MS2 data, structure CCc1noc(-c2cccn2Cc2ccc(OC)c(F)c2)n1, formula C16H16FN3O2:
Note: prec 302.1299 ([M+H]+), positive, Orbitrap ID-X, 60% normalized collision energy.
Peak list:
Big peaks [30-100%] at m/z 139.0558.
Mid-size peaks [5-30%] at m/z 55.0291; 83.0605; 105.0338.
